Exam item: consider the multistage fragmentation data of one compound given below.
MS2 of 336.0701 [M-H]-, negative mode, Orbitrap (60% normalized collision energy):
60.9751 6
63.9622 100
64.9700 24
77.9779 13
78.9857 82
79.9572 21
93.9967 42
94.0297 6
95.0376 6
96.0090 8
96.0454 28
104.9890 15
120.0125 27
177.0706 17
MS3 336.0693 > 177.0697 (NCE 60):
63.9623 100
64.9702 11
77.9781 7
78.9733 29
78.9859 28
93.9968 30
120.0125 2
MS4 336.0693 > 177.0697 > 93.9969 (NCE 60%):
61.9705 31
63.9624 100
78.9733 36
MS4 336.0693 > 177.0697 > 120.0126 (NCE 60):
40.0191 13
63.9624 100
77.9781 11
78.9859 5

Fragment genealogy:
C11H18N3O5S2- -(C5H5NO3S)-> C6H13N2O2S- -(C5H9N)-> CH4NO2S-
C11H18N3O5S2- -(C5H5NO3S)-> C6H13N2O2S- -(C3H7N)-> C3H6NO2S-
formula	C11H19N3O5S2
smiles	Cc1cc(CS(=O)(=O)N2CCN(S(C)(=O)=O)C(C)C2)on1
